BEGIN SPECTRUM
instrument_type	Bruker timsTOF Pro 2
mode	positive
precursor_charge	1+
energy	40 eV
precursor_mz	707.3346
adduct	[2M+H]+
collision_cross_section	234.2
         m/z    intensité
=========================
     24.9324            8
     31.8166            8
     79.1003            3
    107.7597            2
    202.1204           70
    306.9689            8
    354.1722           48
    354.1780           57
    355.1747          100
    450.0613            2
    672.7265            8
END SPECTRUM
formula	C21H23NO4
smiles	Cc1ccccc1C1CC1C(=O)N(C)Cc1ccc(OCC(=O)O)cc1
